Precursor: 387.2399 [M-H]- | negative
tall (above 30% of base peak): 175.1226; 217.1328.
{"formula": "C21H32N4O3", "smiles": "O=C(C)Nc1ccc(C(=O)NCCCN2CCOCC2)c(N2CCCCC2)c1", "name": "4-ACETAMIDO-N-[3-(MORPHOLIN-4-YL)PROPYL]-2-(PIPERIDIN-1-YL)BENZAMIDE", "instrument": "Orbitrap ID-X", "collision_energy": "NCE 60%"}
